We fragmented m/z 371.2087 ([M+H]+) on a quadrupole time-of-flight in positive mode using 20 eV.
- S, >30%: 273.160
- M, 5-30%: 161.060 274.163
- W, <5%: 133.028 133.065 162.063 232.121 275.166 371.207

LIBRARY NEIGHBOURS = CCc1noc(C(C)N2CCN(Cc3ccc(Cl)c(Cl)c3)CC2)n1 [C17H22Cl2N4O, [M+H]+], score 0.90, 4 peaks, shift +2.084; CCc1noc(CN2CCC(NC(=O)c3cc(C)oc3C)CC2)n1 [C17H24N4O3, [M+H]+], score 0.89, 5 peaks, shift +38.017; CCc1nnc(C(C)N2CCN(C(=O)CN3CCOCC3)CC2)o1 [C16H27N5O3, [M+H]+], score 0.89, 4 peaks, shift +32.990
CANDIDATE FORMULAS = C15H29F3N4OS (0.0 ppm), C13H32ClN6O2P (+0.4 ppm), C20H26N4O3 (+2.5 ppm), C20H29ClF2N2 (+7.3 ppm); 55 CHNOPSFCl formulas within 10 ppm
FORMULA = C20H26N4O3
RDBE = 10
NAME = 1-[1-(3-ethyl-1,2,4-oxadiazol-5-yl)ethyl]-4-[2-(prop-2-en-1-yloxy)benzoyl]piperazine
SMILES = o1nc(CC)nc1C(C)N1CCN(C(=O)c2ccccc2OCC=C)CC1
